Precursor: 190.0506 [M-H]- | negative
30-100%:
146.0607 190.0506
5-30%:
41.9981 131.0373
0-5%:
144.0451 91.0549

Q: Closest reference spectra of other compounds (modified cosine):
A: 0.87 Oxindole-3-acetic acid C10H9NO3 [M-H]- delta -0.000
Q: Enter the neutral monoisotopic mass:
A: 191.0582
Q: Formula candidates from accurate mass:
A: C8H11F2NS (-0.8 ppm), C10H9NO3 (-1.9 ppm), C5H10ClN5O (+2.6 ppm), C5H9F4NO2 (+4.9 ppm)
Q: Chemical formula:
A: C10H9NO3
Q: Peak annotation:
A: 146.0607 C9H8NO-; 131.0373 C8H5NO-; 41.9981 CNO-
Q: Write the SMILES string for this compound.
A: O=C(O)CN1Cc2ccccc2C1=O
Q: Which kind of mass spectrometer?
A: Orbitrap ID-X
Q: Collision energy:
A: 15% (normalized)
